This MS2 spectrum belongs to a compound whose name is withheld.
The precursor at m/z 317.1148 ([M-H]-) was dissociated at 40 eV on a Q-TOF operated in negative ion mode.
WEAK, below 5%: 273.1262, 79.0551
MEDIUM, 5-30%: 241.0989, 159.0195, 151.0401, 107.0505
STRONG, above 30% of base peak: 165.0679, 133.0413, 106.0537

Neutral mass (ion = [M-H]-): 317.1148 + 1.0073 = 318.1221 Da.
The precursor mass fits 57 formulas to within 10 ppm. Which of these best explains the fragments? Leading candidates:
C16H18N2O5 +1.6 ppm, 100%
C11H19ClN6O3 +4.3 ppm, 100%
C10H19N6O4P +4.8 ppm, 100%
C14H15FN6O2 -6.2 ppm, 100%
C9H15FN8O4 +6.4 ppm, 100%
Fragment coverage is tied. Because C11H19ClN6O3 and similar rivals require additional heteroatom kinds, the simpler C16H18N2O5 is chosen (+1.6 ppm; RDBE 9).
Fragments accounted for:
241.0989 C14H13N2O2-, loss of C2H4O3
165.0679 C8H9N2O2-, loss of C8H8O3
159.0195 C8H3N2O2-, loss of C8H14O3
151.0401 C8H7O3-, loss of C8H10N2O2
133.0413 C7H5N2O-, loss of C9H12O4
107.0505 C7H7O-, loss of C9H10N2O4
106.0537 C6H6N2-, loss of C10H11O5
Which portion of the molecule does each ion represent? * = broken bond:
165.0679 *Nc1cccc(NC(=O)OC)c1
159.0195 *C(=O)Nc1cccc(NC(*)=O)c1
151.0401 *C(=O)C1CC=CCC1C(=O)O
106.0537 *Nc1cccc(N*)c1
All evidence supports C16H18N2O5 with the connectivity c1cc(NC(=O)OC)cc(NC(=O)C2CC=CCC2C(=O)O)c1.
